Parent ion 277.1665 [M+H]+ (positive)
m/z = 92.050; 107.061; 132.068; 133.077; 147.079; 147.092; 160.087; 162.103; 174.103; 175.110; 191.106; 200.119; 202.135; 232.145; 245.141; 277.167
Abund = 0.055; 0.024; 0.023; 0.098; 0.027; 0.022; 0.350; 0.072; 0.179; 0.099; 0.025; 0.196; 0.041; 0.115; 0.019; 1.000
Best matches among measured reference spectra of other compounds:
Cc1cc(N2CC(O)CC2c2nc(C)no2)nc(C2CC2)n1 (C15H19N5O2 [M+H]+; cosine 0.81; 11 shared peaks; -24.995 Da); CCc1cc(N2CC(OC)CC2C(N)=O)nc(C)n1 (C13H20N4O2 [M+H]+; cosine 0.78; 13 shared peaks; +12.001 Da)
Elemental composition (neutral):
C14H20N4O2
Assigned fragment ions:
232.145 C13H18N3O+, 200.119 C12H14N3+, 174.103 C10H12N3+, 160.087 C9H10N3+, 133.077 C8H9N2+
Structural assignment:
COC1CC(C(N)=O)N(c2cc(C)nc(C3CC3)n2)C1
MS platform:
Bruker timsTOF Pro 2
Energy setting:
20/40/60 eV combined
Collision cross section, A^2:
164.9
